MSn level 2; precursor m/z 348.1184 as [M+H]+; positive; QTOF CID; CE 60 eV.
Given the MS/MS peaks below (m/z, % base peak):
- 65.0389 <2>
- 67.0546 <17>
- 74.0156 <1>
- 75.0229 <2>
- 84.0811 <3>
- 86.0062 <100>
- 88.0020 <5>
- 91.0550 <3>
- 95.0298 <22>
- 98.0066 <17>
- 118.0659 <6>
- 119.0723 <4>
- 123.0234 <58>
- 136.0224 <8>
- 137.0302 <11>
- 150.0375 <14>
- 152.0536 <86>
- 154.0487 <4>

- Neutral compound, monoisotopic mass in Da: 347.1104
- What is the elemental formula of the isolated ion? C17H19FN3O2S+
- Annotate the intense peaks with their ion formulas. 150.0375 C8H8NS+; 119.0723 C8H9N+; 95.0298 C6H4F+; 86.0062 C3H4NS+; 67.0546 C5H7+
- Write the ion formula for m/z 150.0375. C8H8NS+
- Loss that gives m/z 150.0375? C9H11FN2O2
- What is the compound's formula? C17H18FN3O2S
- Double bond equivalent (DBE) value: 10
- Detected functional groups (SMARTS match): amide; benzene ring; thiazole; aryl fluoride
- Putative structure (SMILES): O=C(CNC(=O)c1cccc(F)c1)NC1(c2nccs2)CCCC1
- Compound: 2-[(3-fluorophenyl)formamido]-N-[1-(1,3-thiazol-2-yl)cyclopentyl]acetamide
